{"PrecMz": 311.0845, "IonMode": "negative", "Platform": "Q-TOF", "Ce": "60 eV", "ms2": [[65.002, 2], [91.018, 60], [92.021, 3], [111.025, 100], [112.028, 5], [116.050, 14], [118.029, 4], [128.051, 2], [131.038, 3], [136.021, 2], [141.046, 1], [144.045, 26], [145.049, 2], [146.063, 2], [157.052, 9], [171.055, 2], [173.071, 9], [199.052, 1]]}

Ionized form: [M-H]-
For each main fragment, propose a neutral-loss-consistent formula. 173.071 C10H9N2O-; 157.052 C10H7NO-; 144.045 C9H6NO-; 131.038 C8H5NO-; 118.029 C7H4NO-; 116.050 C8H6N-; 91.018 C6H3O-
Single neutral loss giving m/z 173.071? C7H3FO2
Which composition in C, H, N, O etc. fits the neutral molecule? C17H13FN2O3
Number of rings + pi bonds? 12
Any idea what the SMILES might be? O=C(NCc1cc(=O)[nH]c2ccccc12)c1c(O)cccc1F
Library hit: 2-fluoro-6-hydroxy-N-[(2-oxo-1,2-dihydroquinolin-4-yl)methyl]benzamide
